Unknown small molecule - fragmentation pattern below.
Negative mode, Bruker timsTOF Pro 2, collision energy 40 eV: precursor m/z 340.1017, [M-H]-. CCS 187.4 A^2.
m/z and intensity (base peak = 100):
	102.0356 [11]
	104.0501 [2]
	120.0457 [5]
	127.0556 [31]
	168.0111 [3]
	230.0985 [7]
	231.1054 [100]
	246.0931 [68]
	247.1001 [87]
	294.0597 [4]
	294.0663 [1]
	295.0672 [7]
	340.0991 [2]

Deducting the [M-H]- adduct from the precursor gives 340.1017 + 1.0073 = 341.1090 Da.
Filtering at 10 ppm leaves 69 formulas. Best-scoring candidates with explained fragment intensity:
C19H19NO3S +1.2 ppm, 99%
C16H20FNO4S -2.1 ppm, 100%
C9H17F2N7O3S +2.4 ppm, 100%
The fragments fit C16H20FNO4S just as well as C19H19NO3S, but the true formula is C19H19NO3S (+1.2 ppm, RDBE 11).
Fragment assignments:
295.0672 C17H13NO2S-, loss of C2H5O
294.0597 C17H12NO2S-, loss of C2H6O
230.0985 C17H12N-, loss of C2H6O3S
127.0556 C10H7-, loss of C9H11NO3S
102.0356 C7H4N-, loss of C12H14O3S
Bond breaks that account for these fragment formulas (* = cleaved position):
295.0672 *S(=O)(=O)c1ccc(NCc2ccc3ccccc3c2)cc1
294.0597 *S(=O)(=O)c1ccc(NCc2ccc3ccccc3c2)cc1
230.0985 *c1ccc(NCc2ccc3ccccc3c2)cc1
127.0556 *c1ccc2ccccc2c1
With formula C19H19NO3S, the structure that explains the spectrum is O=S(=O)(CCO)c1ccc(NCc2ccc3ccccc3c2)cc1.
